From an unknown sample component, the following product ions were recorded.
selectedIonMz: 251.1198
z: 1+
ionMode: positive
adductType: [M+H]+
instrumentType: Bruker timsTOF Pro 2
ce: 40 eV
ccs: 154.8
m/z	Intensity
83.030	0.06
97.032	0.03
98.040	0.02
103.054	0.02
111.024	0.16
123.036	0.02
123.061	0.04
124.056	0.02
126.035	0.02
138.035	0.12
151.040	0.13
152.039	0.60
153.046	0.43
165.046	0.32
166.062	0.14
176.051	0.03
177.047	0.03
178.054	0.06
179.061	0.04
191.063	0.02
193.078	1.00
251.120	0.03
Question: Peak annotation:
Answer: 193.078 C10H10FN2O+, 165.046 C8H6FN2O+, 153.046 C7H6FN2O+, 152.039 C7H5FN2O+, 138.035 C7H5FNO+
Question: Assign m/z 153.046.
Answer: C7H6FN2O+
Question: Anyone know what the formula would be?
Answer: C13H15FN2O2
Question: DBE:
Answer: 7
Question: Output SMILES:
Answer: CC1CN(c2nc3cc(F)ccc3o2)C(C)CO1
